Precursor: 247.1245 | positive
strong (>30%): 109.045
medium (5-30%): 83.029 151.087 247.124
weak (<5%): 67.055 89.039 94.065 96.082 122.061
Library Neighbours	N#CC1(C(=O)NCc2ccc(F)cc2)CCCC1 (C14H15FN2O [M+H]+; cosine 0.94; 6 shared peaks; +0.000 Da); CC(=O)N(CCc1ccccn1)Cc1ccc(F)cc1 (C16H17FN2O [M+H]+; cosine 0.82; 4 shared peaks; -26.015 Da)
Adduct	[M+H]+
Formula	C14H15FN2O
Fragments	151.087 C8H11N2O+; 122.061 C7H8NO+; 109.045 C7H6F+; 94.065 C6H8N+
Diagnostic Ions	109.045 = fluorobenzyl
Name	1-cyano-N-[(2-fluorophenyl)methyl]cyclopentane-1-carboxamide
Smiles	N#CC1(C(=O)NCc2ccccc2F)CCCC1
Instrument	Bruker timsTOF Pro 2
Collision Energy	stepped 20/40/60 eV
Ccs	155.7
